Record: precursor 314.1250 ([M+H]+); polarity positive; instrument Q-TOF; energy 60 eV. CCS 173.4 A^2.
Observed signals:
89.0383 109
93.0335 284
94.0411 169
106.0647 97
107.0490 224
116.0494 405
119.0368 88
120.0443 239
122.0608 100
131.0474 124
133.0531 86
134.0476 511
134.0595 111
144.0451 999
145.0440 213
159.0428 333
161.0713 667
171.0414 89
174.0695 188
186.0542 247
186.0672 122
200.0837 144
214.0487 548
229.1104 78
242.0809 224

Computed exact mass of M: 313.1175. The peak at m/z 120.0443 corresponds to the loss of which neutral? C8H10N4O2. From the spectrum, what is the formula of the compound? C15H15N5O3. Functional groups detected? phenol, aniline nitrogen, benzene ring, imidazole, pyrimidine. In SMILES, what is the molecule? Cn1c(=O)c2c(nc3n2CCN3c2cccc(O)c2)n(C)c1=O.
